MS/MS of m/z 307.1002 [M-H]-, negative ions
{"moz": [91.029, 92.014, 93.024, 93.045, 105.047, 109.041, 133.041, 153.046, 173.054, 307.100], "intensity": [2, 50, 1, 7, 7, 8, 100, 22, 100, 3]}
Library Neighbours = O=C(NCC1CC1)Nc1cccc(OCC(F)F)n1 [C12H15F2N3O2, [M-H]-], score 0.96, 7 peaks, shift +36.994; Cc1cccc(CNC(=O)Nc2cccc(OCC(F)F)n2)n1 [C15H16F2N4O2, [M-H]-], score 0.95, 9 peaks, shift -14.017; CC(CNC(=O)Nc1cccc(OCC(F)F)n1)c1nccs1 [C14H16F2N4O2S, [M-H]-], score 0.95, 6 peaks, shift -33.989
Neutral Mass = 308.1085
Candidate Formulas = C14H14F2N4O2 (-3.3 ppm), C9H20N6O2S2 (-4.7 ppm), C9H17F5N4S (-6.3 ppm); 45 CHNOPSFCl formulas within 10 ppm
Formula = C14H14F2N4O2
Fragments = 173.054 C7H7F2N2O-, 133.041 C7H5N2O-, 92.014 C5H2NO-
Name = 3-[6-(2,2-difluoroethoxy)pyridin-2-yl]-1-[(pyridin-4-yl)methyl]urea
Smiles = O=C(NCc1ccncc1)Nc1cccc(OCC(F)F)n1
Instrument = Bruker timsTOF Pro 2
Collision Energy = 20/40/60 eV combined
Ccs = 173.1
